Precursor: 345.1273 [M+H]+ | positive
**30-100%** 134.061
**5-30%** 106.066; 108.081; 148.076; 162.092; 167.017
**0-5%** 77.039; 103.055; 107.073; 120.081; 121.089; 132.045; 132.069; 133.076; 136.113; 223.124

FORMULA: C18H20N2O3S
SMILES: CCN(C)c1ccc(C(=O)NC2CS(=O)(=O)c3ccccc32)cc1
INSTRUMENT: Bruker timsTOF Pro 2
COLLISION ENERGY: 40 eV
CCS: 192.5
